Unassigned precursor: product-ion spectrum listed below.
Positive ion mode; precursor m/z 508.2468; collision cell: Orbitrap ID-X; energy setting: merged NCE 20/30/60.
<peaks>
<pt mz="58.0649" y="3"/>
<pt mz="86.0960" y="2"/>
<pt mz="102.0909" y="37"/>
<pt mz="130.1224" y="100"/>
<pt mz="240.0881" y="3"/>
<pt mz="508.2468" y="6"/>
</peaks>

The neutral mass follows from [M+H]+ as 508.2468 - 1.0073 = 507.2395 Da.
Mass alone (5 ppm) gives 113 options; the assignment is C26H30FN7O3, error +0.2 ppm, RDBE 15.
Product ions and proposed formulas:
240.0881 C12H10N5O+, loss of C14H21FN2O2
130.1224 C7H16NO+, loss of C19H15FN6O2
102.0909 C5H12NO+, loss of C21H19FN6O2
58.0649 C3H8N+, loss of C23H23FN6O3
Product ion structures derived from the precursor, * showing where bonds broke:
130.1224 *CCCN(CC)CCO
102.0909 *CN(CC)CCO
Taken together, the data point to CCN(CCO)CCCOc1ccc2c(Nc3cc(CC(=O)Nc4cccc(F)c4)[nH]n3)ncnc2c1 (C26H30FN7O3).
